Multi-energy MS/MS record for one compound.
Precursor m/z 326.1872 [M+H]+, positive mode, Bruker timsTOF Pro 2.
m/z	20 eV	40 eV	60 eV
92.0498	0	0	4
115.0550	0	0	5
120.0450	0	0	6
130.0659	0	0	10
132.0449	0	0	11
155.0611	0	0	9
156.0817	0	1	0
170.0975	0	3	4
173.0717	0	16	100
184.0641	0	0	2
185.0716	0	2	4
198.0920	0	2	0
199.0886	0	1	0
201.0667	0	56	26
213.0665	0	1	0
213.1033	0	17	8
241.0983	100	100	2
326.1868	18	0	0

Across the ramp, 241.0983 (C14H13N2O2+) is the base peak at the low end and 173.0717 (C10H9N2O+) at the high end.
1. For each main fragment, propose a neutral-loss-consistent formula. 241.0983 C14H13N2O2+; 213.1033 C13H13N2O+; 201.0667 C11H9N2O2+; 173.0717 C10H9N2O+
2. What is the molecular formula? C19H23N3O2
3. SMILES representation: CC1(C)CCN1C(=O)CCc1nc2ccccc2c(=O)n1C1CC1
4. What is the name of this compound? 3-cyclopropyl-2-[3-(2,2-dimethylazetidin-1-yl)-3-oxopropyl]-3,4-dihydroquinazolin-4-one
